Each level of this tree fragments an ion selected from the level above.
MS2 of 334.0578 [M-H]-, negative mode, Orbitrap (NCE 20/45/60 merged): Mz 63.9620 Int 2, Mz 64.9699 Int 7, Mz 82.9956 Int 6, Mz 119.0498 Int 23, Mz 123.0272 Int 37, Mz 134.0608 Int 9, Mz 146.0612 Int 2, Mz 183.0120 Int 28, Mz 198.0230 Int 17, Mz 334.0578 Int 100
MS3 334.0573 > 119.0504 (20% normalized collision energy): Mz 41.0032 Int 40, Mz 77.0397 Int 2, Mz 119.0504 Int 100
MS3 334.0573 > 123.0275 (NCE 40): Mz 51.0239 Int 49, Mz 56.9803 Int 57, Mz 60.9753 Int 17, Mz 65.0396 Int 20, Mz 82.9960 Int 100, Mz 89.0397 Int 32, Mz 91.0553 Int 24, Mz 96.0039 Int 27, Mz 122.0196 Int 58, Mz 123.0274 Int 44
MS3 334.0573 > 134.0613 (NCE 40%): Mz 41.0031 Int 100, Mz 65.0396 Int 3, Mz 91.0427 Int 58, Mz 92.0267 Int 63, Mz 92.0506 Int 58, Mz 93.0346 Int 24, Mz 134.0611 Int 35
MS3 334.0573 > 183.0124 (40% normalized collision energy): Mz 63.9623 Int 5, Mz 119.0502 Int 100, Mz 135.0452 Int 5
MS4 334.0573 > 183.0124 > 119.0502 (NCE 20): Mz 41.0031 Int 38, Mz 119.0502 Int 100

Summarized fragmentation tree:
C16H16NO3S2- -(C8H9NO2S2)-> C8H7O-
C16H16NO3S2- -(C9H9NO3S)-> C7H7S-
C16H16NO3S2- -(C8H9NS)-> C8H7O3S- -(O2S)-> C8H7O-
1. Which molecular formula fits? C16H17NO3S2
2. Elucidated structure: CC(=O)c1cccc(S(=O)(=O)NCC2(c3cccs3)CC2)c1
